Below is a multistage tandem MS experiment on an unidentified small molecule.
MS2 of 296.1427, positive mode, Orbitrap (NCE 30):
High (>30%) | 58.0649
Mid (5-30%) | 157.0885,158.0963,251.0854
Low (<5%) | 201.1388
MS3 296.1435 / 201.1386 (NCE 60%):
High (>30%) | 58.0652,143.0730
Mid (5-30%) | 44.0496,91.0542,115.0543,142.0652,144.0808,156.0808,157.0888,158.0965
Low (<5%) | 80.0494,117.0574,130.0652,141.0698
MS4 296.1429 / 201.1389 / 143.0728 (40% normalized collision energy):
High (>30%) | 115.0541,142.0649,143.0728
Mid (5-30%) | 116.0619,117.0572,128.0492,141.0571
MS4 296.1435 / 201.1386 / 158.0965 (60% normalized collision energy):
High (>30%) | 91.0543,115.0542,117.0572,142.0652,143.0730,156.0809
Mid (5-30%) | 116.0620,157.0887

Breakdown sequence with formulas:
C14H22N3O2S+, minus CH5NO2S gives C13H17N2+, minus C3H8N gives C10H9N+
C14H22N3O2S+, minus CH5NO2S gives C13H17N2+, minus C2H5N gives C11H12N+
{"adduct": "[M+H]+", "formula": "C14H21N3O2S", "class": "Indoles and derivatives / Tryptamines and derivatives", "smiles": "CNS(=O)(=O)Cc1ccc2[nH]cc(CCN(C)C)c2c1", "name": "sumatriptan"}
